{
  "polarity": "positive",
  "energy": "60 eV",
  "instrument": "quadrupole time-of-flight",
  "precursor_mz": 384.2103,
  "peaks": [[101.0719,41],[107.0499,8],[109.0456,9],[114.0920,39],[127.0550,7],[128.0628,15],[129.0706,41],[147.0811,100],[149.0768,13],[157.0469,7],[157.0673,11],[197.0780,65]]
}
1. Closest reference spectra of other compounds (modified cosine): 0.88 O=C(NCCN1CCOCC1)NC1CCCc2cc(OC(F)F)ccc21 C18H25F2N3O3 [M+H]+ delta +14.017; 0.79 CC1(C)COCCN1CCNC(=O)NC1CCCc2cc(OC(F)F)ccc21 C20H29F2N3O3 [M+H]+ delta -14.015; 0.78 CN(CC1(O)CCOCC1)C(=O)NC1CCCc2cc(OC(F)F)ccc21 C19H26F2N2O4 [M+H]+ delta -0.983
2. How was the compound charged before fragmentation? [M+H]+
3. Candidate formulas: C14H33N5O3S2 (+1.4 ppm), C19H27F2N3O3 (+2.5 ppm), C20H34NO2PS (-4.6 ppm); 54 CHNOPSFCl formulas within 10 ppm
4. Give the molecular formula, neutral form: C19H27F2N3O3
5. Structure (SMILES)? N1(CCN(C)C(=O)NC2CCCc3cc(OC(F)F)ccc32)CCOCC1
6. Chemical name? 1-[6-(difluoromethoxy)-1,2,3,4-tetrahydronaphthalen-1-yl]-3-methyl-3-[2-(morpholin-4-yl)ethyl]urea
